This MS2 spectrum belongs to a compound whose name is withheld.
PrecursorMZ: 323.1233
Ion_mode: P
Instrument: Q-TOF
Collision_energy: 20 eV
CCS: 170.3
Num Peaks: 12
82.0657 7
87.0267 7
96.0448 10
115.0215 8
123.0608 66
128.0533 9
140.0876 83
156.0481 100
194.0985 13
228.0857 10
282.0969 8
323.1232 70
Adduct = [M+H]+
Formula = C16H19FN2O2S
Smiles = Cc1cc(CSC(C)C(=O)NCCc2ccc(F)cc2)on1
